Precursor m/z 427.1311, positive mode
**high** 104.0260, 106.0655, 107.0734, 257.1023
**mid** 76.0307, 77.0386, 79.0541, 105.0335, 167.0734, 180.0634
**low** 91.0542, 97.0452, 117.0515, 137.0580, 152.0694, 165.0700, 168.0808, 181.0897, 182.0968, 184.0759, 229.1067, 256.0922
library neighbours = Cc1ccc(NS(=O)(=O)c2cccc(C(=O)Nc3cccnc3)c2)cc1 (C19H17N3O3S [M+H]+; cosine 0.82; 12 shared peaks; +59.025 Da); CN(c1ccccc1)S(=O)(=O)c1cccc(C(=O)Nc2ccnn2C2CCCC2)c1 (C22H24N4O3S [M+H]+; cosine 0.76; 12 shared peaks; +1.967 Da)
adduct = [M+H]+
candidate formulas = C23H15FN6O2 (-0.5 ppm), C20H21F3N2O3S (+3.1 ppm), C15H25ClF5N2O2P (-5.7 ppm), C12H20F6N6O2S (-8.1 ppm); 256 CHNOPSFCl formulas within 10 ppm
formula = C20H21F3N2O3S
diagnostic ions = 105.0335 = benzoyl, 77.0386 = phenyl
smiles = Cc1cccc(NS(=O)(=O)c2cccc(C(=O)N3CCCC(C(F)(F)F)C3)c2)c1
name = N-(3-methylphenyl)-3-[3-(trifluoromethyl)piperidine-1-carbonyl]benzene-1-sulfonamide
instrument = Bruker timsTOF Pro 2
collision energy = 60 eV
ccs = 190.5
